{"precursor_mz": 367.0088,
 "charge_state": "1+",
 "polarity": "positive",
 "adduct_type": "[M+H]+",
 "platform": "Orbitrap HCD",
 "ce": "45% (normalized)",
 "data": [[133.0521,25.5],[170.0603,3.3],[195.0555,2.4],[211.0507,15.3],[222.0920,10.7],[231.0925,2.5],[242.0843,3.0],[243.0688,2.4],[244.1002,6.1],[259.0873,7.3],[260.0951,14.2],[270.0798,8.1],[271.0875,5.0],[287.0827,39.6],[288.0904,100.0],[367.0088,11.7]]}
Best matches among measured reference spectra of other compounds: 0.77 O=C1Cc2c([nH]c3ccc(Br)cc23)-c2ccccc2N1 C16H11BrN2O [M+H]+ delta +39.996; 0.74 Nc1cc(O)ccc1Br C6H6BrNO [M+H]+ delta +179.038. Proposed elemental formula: C18H11BrN2O2. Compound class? Phenylpyridines. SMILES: N#Cc1c(-c2ccccc2)cc(-c2cc(Br)ccc2O)[nH]c1=O. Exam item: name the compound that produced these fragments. TCS PIM-1 1.
